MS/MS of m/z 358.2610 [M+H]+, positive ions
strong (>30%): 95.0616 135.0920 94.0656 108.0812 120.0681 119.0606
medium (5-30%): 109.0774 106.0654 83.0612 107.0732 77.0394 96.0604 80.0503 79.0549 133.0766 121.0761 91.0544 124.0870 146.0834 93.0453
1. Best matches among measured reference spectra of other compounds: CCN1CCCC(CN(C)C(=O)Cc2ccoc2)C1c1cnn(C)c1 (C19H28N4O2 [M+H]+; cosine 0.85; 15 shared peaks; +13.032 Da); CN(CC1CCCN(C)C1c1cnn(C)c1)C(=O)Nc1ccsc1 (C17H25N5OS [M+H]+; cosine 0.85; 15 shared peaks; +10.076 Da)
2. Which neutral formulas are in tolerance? C20H31N5O (+2.4 ppm), C14H33F2N5O3 (-4.0 ppm), C15H31F4N5 (+6.1 ppm); 11 CHNOPSFCl formulas within 10 ppm
3. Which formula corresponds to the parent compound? C20H31N5O
4. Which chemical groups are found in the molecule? pyrazole
5. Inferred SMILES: Cn1cc(C2OCCCC2CNc2cn(C)nc2C2CCCCC2)cn1
6. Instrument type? Bruker timsTOF Pro 2
7. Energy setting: 60 eV
8. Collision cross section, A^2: 198.5
